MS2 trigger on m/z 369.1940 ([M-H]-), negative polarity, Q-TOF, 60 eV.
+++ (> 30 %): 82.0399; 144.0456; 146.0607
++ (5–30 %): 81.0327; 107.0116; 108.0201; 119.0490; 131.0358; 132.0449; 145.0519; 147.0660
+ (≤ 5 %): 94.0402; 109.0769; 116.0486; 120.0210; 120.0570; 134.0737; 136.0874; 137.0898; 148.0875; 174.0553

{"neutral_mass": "370.2005", "precursor_ion": "C20H25N4O3-", "formula": "C20H26N4O3", "groups": "urea, benzene ring, pyrazole", "smiles": "CCOc1ccc2c(c1)CN(C(=O)Nc1ccnn1CC1CCOC1)CC2"}
